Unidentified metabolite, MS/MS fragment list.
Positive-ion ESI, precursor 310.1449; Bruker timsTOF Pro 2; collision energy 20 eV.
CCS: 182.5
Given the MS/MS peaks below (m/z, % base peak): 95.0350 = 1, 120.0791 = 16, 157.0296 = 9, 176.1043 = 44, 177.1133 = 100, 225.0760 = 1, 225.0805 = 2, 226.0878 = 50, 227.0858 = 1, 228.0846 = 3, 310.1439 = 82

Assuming [M+Na]+, subtracting the adduct gives 310.1449 - 22.9892 = 287.1557 Da for the neutral.
Elemental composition C14H25NO3S (+0.6 ppm, RDBE 3), picked from 13 formulas within 10 ppm.
Interpreting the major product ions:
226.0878 C9H17NNaO2S+, loss of C5H8O
177.1133 C9H16NNaO+, loss of C5H9O2S
176.1043 C9H15NNaO+, loss of C5H10O2S
157.0296 C5H10NaO2S+, loss of C9H15NO
120.0791 C6H11NNa+, loss of C8H14O3S
Thus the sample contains N-cyclohexyl-2-[(2-methyloxolan-3-yl)sulfinyl]propanamide (C14H25NO3S), drawn as CC1OCCC1S(=O)C(C)C(=O)NC1CCCCC1.
